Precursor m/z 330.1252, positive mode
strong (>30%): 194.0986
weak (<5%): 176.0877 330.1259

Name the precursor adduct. [M+H]+. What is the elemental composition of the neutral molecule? C17H16FN3O3. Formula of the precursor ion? C17H17FN3O3+. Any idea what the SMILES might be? OC1CC(c2cccc(F)c2)N(Cc2nnc(-c3ccco3)o2)C1. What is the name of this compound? 5-(3-fluorophenyl)-1-{[5-(furan-2-yl)-1,3,4-oxadiazol-2-yl]methyl}pyrrolidin-3-ol. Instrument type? Bruker timsTOF Pro 2. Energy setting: 20 eV. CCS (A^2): 178.3.
